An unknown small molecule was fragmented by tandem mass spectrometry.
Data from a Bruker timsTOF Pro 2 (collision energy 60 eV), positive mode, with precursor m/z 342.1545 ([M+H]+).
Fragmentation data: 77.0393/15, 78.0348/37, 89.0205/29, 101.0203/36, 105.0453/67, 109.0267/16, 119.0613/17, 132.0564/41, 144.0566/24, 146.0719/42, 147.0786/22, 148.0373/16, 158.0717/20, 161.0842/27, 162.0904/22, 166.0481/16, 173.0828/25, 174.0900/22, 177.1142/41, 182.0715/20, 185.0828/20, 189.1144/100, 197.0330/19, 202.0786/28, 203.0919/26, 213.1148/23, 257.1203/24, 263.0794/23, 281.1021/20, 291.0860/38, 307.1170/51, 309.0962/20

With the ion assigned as [M+H]+, the free molecule has mass 342.1545 - 1.0073 = 341.1472.
Accurate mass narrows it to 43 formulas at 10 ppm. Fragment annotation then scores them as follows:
C11H20N9O2P -1.6 ppm, 74%
C12H20ClN9O -2.1 ppm, 67%
C15H18F3N5O +2.6 ppm, 79%
C18H17F2N5 +5.9 ppm, 71%
C12H19N7O5 +7.2 ppm, 69%
Most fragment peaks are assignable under C15H18F3N5O, so it is kept (+2.6 ppm, RDBE 8).
Formulas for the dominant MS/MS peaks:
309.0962 C14H12F3N4O+, loss of CH7N
307.1170 C15H14F3N4+, loss of H5NO
291.0860 C14H10F3N4+, loss of CH9NO
281.1021 C13H12F3N4+, loss of C2H7NO
182.0715 C11H8N3+, loss of C4H11F3N2O
166.0481 C6H7F3NO+, loss of C9H12N4
158.0717 C9H8N3+, loss of C6H11F3N2O
148.0373 C6H5F3N+, loss of C9H14N4O
89.0205 C4H3F2+, loss of C11H16FN5O
Substructure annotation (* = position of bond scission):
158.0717 *c1nnc(CC)c(CC)c1C#N
Answer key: (3S,4S)-1-(4-cyano-5,6-diethylpyridazin-3-yl)-4-(trifluoromethyl)pyrrolidine-3-carboxamide (C15H18F3N5O); SMILES c1(N2CC(C(N)=O)C(C(F)(F)F)C2)nnc(CC)c(CC)c1C#N
